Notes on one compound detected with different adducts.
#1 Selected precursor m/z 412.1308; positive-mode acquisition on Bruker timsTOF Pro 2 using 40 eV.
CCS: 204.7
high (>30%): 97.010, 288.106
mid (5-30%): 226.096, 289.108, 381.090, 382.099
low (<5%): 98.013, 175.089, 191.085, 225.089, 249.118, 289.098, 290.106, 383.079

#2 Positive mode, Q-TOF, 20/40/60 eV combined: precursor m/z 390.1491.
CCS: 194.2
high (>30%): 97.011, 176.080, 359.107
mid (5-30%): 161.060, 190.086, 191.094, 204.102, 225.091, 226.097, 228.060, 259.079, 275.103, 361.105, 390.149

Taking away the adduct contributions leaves 389.1416 from 412.1308 as [M+Na]+, 389.1418 from 390.1491 as [M+H]+.
1. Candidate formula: C19H23N3O4S
2. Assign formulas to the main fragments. from the [M+Na]+ precursor, 382.099 C18H19N2NaO4S+; 381.090 C18H18N2NaO4S+; 288.106 C16H18NO2S+; 97.010 C5H5S+
3. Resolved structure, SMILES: CNC(=O)NC(=O)CN1CCc2cc(OC)c(OC)cc2C1c1cccs1
